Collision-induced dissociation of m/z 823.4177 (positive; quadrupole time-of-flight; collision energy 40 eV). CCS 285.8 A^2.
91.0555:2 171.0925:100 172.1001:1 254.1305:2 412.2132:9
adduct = [2M+H]+
formula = C25H25N5O
precursor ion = C50H51N10O2+
fragments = 412.2132 C25H26N5O+, 171.0925 C11H11N2+
smiles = CN(Cc1cnn(Cc2ccccc2)c1)C(=O)c1cc(C2CC2)nn1-c1ccccc1
